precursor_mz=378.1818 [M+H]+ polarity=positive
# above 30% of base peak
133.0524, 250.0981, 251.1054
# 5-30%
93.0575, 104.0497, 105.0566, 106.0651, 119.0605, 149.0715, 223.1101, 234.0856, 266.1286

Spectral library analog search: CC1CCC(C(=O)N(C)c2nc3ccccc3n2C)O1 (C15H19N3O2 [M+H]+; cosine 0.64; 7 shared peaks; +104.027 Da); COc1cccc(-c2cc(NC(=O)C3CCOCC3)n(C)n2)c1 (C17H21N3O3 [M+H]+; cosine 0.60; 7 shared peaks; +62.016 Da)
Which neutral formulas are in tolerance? C22H23N3O3 (+1.5 ppm), C12H21F6N7 (-4.6 ppm), C14H30F3N3OS2 (-9.9 ppm); 75 CHNOPSFCl formulas within 10 ppm
Which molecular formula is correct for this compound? C22H23N3O3
Which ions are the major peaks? 266.1286 C16H16N3O+; 250.0981 C15H12N3O+; 93.0575 C6H7N+
Best-matching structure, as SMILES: COc1ccccc1-c1cc(NC(=O)C2CCOCC2)n(-c2ccccc2)n1
Instrument: Bruker timsTOF Pro 2
CE: 60 eV
CCS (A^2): 195.7
